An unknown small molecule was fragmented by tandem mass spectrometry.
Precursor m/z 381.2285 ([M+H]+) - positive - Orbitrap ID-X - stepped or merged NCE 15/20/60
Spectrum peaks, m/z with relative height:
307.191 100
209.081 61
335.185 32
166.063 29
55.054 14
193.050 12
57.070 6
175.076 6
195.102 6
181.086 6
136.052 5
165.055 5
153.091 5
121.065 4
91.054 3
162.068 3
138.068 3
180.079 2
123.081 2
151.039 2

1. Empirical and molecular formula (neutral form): C21H32O6
2. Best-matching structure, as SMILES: CCCCCCCC(=O)c1cc(OC)c(OC)c(OC)c1CC(=O)OCC
